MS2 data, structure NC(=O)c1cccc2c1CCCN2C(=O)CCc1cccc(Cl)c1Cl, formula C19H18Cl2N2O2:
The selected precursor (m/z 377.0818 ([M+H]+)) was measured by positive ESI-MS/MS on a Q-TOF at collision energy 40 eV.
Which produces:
Mass | rel_int
:-: | :-:
106.066 | 66
132.081 | 4
134.097 | 100
137.016 | 6
149.072 | 5
158.976 | 5
160.076 | 10
172.992 | 27
177.103 | 9
334.076 | 6
377.084 | 2
Ion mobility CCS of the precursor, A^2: 181.5
